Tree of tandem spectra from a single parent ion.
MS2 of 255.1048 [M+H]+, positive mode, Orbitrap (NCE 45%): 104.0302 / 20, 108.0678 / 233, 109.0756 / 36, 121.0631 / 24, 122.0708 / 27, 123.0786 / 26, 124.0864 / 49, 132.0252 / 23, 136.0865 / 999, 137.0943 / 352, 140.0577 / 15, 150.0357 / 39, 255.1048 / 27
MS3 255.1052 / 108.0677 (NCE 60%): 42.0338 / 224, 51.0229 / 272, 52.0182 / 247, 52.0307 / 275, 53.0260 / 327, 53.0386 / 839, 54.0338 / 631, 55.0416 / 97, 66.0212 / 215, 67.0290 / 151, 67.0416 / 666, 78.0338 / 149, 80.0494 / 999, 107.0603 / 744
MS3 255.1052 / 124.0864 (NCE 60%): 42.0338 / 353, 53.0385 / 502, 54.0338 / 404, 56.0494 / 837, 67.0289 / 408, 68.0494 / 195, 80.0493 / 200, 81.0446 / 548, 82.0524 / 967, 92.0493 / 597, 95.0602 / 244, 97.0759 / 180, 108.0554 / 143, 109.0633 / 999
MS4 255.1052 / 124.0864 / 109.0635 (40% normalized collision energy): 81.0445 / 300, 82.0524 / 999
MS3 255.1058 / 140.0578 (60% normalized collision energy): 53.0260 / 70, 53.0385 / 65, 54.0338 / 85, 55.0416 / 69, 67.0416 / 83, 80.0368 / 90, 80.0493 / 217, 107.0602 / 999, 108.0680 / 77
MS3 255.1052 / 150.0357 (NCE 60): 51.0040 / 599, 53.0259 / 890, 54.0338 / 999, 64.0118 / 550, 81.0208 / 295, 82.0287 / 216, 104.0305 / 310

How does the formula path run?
C11H13F2N4O+, minus C5H5F2N2O gives C6H8N2+
C11H13F2N4O+, minus C5H3F2NO gives C6H10N3+, minus CH3 gives C5H7N3+
Formula: C11H12F2N4O
Smiles: CCc1cc(NCc2cc(C(F)F)on2)ncn1
